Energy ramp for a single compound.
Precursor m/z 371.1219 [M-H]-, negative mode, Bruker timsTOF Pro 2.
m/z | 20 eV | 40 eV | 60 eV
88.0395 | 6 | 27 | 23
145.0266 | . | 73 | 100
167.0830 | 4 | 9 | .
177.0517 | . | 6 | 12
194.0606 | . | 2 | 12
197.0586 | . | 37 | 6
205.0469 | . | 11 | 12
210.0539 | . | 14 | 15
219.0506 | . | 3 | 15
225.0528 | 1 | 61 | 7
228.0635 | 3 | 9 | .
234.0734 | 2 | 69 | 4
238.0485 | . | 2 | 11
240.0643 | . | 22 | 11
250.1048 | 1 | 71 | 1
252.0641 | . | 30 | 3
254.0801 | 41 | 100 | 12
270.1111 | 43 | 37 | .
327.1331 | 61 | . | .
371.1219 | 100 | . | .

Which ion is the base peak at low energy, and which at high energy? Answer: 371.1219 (C17H18F3N2O4-) and 145.0266 (C7H4F3-), respectively.
fragments: 327.1331 C16H18F3N2O2-, 270.1111 C14H15F3NO-, 254.0801 C13H11F3NO-, 252.0641 C13H9F3NO-, 250.1048 C14H14F2NO-, 240.0643 C12H9F3NO-, 238.0485 C12H7F3NO-, 234.0734 C13H10F2NO-
formula: C17H19F3N2O4
smiles: CN(CC(=O)O)C(=O)C1CCC(=O)N(C)C1c1ccc(C(F)(F)F)cc1
